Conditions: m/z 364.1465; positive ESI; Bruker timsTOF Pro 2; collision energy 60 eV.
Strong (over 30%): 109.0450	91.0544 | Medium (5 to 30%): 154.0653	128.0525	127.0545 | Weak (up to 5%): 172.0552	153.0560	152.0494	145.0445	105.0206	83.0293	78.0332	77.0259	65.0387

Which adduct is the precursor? [M+H]+
What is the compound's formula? C21H18FN3O2
2D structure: NC(=O)c1ccc(C(=O)N(Cc2ccccc2)Cc2ccccc2F)cn1
